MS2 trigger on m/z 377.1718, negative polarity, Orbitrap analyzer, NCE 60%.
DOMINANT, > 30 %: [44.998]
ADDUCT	[M+HCOO]-
NEUTRAL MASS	332.1736
FORMULA	C18H24N2O4
RDBE	8
SMILES	NC(=O)CC1CN(C(=O)C2(OCc3ccccc3)CCOCC2)C1
